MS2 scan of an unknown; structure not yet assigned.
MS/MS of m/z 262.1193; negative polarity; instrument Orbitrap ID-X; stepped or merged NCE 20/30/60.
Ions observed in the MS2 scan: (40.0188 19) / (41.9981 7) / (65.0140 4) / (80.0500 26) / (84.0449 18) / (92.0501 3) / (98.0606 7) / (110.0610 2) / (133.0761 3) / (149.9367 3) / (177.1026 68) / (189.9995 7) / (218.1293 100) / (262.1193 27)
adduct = [M-H]-
formula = C13H17N3O3
smiles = O=C(O)c1cc(C2CCN(C(=O)C3CC3)CC2)[nH]n1
